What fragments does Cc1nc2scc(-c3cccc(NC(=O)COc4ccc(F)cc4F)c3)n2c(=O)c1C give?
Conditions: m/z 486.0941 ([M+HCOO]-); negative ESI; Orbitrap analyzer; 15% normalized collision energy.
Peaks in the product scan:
57.9750   19; 61.9877   3; 155.0272   11; 392.0852   37; 420.0800   100; 440.0858   63
